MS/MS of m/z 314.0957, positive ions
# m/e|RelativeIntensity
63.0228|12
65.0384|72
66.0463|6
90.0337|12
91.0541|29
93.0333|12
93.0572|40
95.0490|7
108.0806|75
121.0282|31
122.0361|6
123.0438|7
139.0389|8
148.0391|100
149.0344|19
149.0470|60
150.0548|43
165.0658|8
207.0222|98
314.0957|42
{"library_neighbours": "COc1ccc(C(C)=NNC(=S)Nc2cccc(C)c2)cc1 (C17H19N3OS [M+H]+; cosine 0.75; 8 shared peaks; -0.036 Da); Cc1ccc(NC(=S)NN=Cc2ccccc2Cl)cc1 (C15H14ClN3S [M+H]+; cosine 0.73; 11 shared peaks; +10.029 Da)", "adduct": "[M+H]+", "candidate_formulas": "C16H15N3O2S (-0.2 ppm), C24H11N (-2.3 ppm), C11H16ClN7S (+2.5 ppm); 26 CHNOPSFCl formulas within 5 ppm", "formula": "C16H15N3O2S", "precursor_ion": "C16H16N3O2S+", "fragments": "207.0222 C9H7N2O2S+; 150.0548 C8H8NO2+; 149.0470 C8H7NO2+; 148.0391 C8H6NO2+; 121.0282 C7H5O2+; 108.0806 C7H10N+; 93.0572 C6H7N+; 65.0384 C5H5+", "smiles": "c1c(C=NNC(=S)Nc2cccc(C)c2)ccc2c1OCO2", "instrument": "Orbitrap ID-X, MSn scans merged into one pseudo-MS2", "collision_energy": "stepped or merged NCE 20/30/40/60"}
